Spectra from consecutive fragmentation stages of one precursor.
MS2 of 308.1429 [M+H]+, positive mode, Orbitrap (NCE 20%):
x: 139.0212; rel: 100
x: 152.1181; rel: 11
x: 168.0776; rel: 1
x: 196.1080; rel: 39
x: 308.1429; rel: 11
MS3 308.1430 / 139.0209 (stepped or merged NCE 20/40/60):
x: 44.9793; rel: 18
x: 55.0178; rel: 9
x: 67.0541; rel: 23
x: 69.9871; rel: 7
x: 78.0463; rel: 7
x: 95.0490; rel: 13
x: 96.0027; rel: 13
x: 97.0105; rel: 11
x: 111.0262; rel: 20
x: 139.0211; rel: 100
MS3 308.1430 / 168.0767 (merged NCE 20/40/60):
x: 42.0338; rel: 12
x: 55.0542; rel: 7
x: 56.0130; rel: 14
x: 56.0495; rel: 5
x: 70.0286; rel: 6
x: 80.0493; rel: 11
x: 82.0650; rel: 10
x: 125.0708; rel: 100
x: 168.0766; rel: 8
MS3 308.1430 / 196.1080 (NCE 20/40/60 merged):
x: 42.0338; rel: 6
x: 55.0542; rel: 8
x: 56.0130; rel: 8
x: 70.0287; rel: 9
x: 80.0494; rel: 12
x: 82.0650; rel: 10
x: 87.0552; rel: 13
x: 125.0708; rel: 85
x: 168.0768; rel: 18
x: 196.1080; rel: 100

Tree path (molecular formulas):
C15H22N3O2S+, minus C8H15N3O gives C7H7OS+
C15H22N3O2S+, minus C8H12S gives C7H10N3O2+
C15H22N3O2S+, minus C6H8S gives C9H14N3O2+
What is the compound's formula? C15H21N3O2S. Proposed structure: CCc1ccsc1C(=O)N1CCC(N2CCNC2=O)CC1.
